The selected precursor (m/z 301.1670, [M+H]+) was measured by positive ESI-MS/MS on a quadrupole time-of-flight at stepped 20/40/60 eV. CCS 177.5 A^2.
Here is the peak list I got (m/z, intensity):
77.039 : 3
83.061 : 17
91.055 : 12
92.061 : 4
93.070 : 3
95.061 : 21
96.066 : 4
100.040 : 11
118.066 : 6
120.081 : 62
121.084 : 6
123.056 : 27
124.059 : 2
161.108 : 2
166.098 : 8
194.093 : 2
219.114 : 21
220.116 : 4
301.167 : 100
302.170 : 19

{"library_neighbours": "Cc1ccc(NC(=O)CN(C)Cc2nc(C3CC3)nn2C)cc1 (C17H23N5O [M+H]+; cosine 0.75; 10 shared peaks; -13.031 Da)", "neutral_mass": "300.1586", "candidate_formulas": "C16H20N4O2 (+3.7 ppm), C13H24N4O2S (-7.6 ppm), C15H24O6 (+8.1 ppm), C9H17FN10O (+8.8 ppm); 25 CHNOPSFCl formulas within 10 ppm", "formula": "C16H20N4O2", "fragments": "219.114 C12H15N2O2+, 123.056 C6H7N2O+, 120.081 C8H10N+", "diagnostic_ions": "77.039 = phenyl", "smiles": "Cc1ccc(NC(=O)CN(C)C(=O)Cn2ccnc2C)cc1"}
